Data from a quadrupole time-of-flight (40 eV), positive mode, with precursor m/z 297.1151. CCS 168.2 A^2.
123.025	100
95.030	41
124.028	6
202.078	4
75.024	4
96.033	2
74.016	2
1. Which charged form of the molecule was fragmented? [M+H]+
2. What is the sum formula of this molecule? C16H13FN4O
3. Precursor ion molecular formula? C16H14FN4O+
4. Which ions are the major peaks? 202.078 C11H9FN3+; 123.025 C7H4FO+; 95.030 C6H4F+
5. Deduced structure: Cc1cc(NC(=O)c2ccc(F)cc2)n(-c2ccccn2)n1
